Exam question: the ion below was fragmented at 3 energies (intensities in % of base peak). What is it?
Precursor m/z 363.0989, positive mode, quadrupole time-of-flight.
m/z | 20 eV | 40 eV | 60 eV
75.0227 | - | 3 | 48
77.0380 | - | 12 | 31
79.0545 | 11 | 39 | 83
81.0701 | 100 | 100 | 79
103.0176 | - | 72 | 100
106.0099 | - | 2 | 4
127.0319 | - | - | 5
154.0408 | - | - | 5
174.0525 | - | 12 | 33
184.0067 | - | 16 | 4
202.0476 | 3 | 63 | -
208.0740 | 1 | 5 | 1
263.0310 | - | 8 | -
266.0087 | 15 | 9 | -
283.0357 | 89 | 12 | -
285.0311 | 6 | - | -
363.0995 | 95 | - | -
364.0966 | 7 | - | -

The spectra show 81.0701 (C6H9+) as the strongest signal at low energy, with 103.0176 (C7H3O+) taking its place at high energy.
Adduct: [M+H-H2O]+
Fragments: 283.0357 C9H10F3N2O3S+, 202.0476 C9H7F3NO+, 184.0067 C7H6NO3S+, 174.0525 C8H7F3N+, 103.0176 C7H3O+, 81.0701 C6H9+, 79.0545 C6H7+, 77.0380 C6H5+
Formula: C15H19F3N2O4S
Smiles: O=C(NCC(F)(F)F)c1ccc(S(=O)(=O)NC2CCC(O)CC2)cc1
